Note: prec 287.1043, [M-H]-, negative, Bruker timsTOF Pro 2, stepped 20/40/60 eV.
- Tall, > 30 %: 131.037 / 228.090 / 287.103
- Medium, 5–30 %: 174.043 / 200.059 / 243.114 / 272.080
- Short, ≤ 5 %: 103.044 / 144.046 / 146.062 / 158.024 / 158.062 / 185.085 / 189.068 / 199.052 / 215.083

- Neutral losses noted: CH3 (a methyl radical) to 272.080, CO2 (carbon dioxide) to 243.114
- Top-ranked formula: C15H16N2O4
- Which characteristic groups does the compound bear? carboxylic acid; amide; methoxy; benzene ring; indole
- Putative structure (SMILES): C1C(NC(=O)c2cc3cc(OC)ccc3[nH]2)CC1C(=O)O
